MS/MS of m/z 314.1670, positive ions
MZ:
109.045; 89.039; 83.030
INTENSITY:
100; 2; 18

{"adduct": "[M+H]+", "neutral_mass": "313.1590", "formula": "C18H20FN3O", "fragments": "109.045 C7H6F+", "diagnostic_ions": "109.045 = fluorobenzyl", "smiles": "c1ccc(F)c(CN(C(=O)c2cnccn2)C2CCCCC2)c1", "instrument": "Bruker timsTOF Pro 2", "collision_energy": "60 eV", "ccs": "168.2"}
